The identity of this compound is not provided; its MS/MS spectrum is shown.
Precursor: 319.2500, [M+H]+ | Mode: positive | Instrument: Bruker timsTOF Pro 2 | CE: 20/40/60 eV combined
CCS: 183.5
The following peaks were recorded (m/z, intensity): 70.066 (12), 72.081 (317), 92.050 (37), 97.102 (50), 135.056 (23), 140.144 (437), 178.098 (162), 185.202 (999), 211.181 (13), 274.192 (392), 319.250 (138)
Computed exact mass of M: 318.2420. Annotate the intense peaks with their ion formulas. 274.192 C16H24N3O+, 185.202 C11H25N2+, 140.144 C9H18N+. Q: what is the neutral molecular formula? C18H30N4O. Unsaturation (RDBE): 6. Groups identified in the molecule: tertiary amine, urea, pyridine. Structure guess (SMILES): CN(C)CCN(CC1CCCCC1)C(=O)NCc1ccncc1.
